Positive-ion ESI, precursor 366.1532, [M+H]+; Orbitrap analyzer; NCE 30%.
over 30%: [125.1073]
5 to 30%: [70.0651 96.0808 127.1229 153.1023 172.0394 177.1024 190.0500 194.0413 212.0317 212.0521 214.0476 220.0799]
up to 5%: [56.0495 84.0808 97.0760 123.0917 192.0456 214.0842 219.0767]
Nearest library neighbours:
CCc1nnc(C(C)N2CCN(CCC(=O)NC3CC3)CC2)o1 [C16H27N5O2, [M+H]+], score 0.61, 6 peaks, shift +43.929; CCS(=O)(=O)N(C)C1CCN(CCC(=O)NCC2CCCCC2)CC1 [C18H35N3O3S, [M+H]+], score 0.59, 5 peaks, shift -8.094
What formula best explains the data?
C17H18F3N5O
Give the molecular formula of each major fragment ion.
153.1023 C8H13N2O+; 127.1229 C7H15N2+; 125.1073 C7H13N2+; 97.0760 C5H9N2+; 96.0808 C6H10N+; 70.0651 C4H8N+
Molecular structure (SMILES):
N12CCCC1CN(C(=O)c1cn(-c3ccccc3C(F)(F)F)nn1)CC2
